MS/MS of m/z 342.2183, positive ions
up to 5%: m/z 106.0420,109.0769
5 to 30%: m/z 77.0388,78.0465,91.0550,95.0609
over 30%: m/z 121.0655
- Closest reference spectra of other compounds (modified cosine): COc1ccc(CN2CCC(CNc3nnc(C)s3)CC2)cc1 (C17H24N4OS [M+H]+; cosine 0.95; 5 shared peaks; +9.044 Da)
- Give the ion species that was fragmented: [M+H]+
- How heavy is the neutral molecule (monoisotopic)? 341.2103
- Provide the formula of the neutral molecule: C20H27N3O2
- Proposed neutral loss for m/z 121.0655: C12H19N3O
- Which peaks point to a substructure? 121.0655 = methoxybenzyl; 91.0550 = benzyl/tropylium; 77.0388 = phenyl
- Putative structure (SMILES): COc1ccc(CN(C(=O)CCc2cnn(C)c2)C(C)C2CC2)cc1
- Which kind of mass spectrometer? Bruker timsTOF Pro 2
- Energy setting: 60 eV
- Collision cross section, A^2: 178.8
